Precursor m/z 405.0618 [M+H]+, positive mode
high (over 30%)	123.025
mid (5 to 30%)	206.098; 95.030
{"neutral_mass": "404.0536", "formula": "C19H18BrFN2O2", "fragments": "206.098 C12H13FNO+, 123.025 C7H4FO+, 95.030 C6H4F+", "smiles": "C1CN(C(=O)c2ccc(F)cc2)CCC1C(=O)Nc1cccc(Br)c1", "instrument": "Bruker timsTOF Pro 2", "collision_energy": "40 eV", "ccs": "189.2"}
